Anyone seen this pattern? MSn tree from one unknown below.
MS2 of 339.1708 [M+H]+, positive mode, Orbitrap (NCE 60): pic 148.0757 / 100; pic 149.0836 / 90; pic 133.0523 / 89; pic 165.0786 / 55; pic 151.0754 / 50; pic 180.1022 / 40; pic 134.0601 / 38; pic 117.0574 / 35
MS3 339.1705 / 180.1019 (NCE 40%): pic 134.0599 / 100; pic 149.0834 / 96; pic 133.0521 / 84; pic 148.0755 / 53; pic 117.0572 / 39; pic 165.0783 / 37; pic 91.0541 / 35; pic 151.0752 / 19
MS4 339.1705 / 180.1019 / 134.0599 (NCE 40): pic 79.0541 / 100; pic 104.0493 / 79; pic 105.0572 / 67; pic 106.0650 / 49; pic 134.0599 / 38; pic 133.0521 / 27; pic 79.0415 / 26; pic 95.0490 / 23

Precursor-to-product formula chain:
C20H23N2O3+, minus C10H9NO gives C10H14NO2+, minus C2H6O gives C8H8NO+
Formula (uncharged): C20H22N2O3. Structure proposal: O=C(C)NCC(c1cccc(OC)c1OC)c1c[nH]c2ccccc12.
